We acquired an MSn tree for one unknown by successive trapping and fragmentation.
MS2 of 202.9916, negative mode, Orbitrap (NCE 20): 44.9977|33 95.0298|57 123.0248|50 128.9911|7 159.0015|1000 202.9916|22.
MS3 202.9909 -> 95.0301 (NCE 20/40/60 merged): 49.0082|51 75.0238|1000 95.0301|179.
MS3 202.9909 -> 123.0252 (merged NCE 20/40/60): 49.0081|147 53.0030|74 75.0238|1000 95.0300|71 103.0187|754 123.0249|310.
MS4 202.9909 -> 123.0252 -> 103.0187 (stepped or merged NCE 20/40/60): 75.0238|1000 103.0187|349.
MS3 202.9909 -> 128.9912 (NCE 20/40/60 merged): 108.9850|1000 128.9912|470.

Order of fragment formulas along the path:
C8H5ClFO3- -(C2HClO3)-> C6H4F-
C8H5ClFO3- -(CHClO2)-> C7H4FO- -(FH)-> C7H3O-
C8H5ClFO3- -(C2H2O3)-> C6H3ClF-
{"adduct": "[M-H]-", "formula": "C8H6ClFO3", "smiles": "O=C(O)C(O)c1ccc(Cl)cc1F"}
